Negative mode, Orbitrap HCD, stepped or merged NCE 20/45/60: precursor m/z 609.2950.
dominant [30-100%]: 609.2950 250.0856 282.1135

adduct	[M-H]-
candidate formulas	C20H45F3N10O4S2 (+0.7 ppm), C28H49F2N2O6PS (+0.9 ppm), C29H42F3N6O3P (+2.4 ppm), C37H42N2O6 (-3.3 ppm), C20H42F4N10O5S (+4.3 ppm); 251 CHNOPSFCl formulas within 5 ppm
formula	C37H42N2O6
precursor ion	C37H41N2O6-
class	Isoquinolines and derivatives / Benzylisoquinolines
name	Liensinine
smiles	COc1cc2c(cc1OC)C(Cc1ccc(O)c(Oc3cc4c(cc3OC)CCN(C)C4Cc3ccc(O)cc3)c1)N(C)CC2
main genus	Nelumbo
